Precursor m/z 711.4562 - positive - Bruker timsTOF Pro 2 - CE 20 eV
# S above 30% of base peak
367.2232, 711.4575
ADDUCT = [2M+Na]+
FORMULA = C18H28N6O
RDBE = 8
